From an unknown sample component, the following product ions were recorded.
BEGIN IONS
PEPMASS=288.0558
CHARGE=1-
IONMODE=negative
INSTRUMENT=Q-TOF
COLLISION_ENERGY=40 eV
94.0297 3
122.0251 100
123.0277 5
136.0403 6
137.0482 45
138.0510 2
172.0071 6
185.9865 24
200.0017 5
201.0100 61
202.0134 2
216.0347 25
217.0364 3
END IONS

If [M-H]- is correct, the neutral compound is 288.0558 + 1.0073 = 289.0631 Da.
Formula: C11H15NO6S, +3.7 ppm, RDBE 5 (one of 43 candidates at 10 ppm).
Top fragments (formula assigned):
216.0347 C8H10NO4S-, loss of C3H4O2
201.0100 C7H7NO4S-, loss of C4H7O2
200.0017 C7H6NO4S-, loss of C4H8O2
172.0071 C6H6NO3S-, loss of C5H8O3
Product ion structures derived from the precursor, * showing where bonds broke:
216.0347 *NS(=O)(=O)c1ccc(OC)c(OC)c1
Everything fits 3-(3,4-dimethoxybenzenesulfonamido)propanoic acid, C11H15NO6S, SMILES COc1ccc(S(=O)(=O)NCCC(=O)O)cc1OC.
